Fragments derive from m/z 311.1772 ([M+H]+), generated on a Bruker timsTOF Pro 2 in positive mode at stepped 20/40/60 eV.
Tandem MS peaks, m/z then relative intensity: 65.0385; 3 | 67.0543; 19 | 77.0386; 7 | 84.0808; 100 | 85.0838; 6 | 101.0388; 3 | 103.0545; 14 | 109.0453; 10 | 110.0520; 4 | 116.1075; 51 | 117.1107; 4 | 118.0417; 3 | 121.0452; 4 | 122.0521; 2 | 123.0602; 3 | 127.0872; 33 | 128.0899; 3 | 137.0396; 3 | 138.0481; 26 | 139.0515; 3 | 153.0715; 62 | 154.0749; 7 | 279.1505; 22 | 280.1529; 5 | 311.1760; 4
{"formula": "C16H23FN2O3", "smiles": "COc1cc(C(C)NC(=O)NCC2(OC)CCC2)ccc1F"}
